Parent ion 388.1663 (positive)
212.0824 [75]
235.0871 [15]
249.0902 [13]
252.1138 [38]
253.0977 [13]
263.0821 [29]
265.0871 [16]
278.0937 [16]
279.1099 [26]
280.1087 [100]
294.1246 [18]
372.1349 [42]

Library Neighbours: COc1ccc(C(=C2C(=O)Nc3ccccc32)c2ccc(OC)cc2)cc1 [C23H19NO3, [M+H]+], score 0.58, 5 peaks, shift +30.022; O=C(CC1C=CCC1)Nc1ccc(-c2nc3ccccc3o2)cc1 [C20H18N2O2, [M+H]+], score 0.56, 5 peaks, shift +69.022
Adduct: [M+H]+
Formula: C23H21N3O3
Precursor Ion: C23H22N3O3+
Smiles: COc1cc2ncnc(Nc3ccc(Oc4ccccc4)cc3C)c2cc1OC
Name: APS-2-79
Instrument: Orbitrap ID-X
Collision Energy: NCE 60%
